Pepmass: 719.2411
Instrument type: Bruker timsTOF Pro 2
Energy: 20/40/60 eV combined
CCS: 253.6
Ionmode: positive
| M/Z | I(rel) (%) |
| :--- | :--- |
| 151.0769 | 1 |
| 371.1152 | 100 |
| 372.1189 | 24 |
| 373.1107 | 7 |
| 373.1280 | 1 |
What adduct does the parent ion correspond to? [2M+Na]+
What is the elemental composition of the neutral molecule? C16H20N4O3S
